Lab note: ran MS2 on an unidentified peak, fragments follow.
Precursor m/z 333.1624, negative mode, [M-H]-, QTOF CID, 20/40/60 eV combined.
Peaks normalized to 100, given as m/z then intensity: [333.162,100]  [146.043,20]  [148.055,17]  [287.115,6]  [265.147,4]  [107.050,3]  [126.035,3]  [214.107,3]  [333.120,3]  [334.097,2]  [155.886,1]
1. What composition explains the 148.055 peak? C9H7FN-
2. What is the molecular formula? C18H23FN2O3
3. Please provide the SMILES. COC1(C(C)NC(=O)Cc2c[nH]c3cc(F)ccc23)CCOCC1
